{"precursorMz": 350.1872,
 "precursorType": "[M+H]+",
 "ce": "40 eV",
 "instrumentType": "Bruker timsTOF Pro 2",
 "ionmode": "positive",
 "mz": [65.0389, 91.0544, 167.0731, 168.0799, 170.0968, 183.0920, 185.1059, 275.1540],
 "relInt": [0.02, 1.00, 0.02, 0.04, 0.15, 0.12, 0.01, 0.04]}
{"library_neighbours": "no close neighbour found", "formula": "C21H23N3O2", "fragments": "183.0920 C12H11N2+; 170.0968 C12H12N+; 91.0544 C7H7+", "smiles": "N#Cc1ccccc1N1CCC(NC(=O)COCc2ccccc2)CC1"}
